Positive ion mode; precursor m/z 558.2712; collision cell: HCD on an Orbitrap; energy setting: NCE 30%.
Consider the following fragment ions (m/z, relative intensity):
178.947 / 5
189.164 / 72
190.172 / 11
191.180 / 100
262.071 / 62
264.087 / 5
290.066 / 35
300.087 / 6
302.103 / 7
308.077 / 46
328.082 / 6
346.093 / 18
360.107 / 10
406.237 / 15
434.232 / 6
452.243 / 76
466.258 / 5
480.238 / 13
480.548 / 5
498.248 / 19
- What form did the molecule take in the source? [M+H]+
- Neutral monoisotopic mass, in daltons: 557.2625
- Candidate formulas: C22H37FN9O5P (0.0 ppm), C33H45Cl2NS (-1.9 ppm), C30H39NO9 (+2.6 ppm); 157 CHNOPSFCl formulas within 5 ppm
- Formula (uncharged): C30H39NO9
- What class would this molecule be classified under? Amino acids, peptides, and analogues
- Candidate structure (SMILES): CC(=O)OC1CCC2(C)C(CCC(C)C23Cc2c(O)cc4c(c2O3)CN(C(CCC(=O)O)C(=O)O)C4=O)C1(C)C
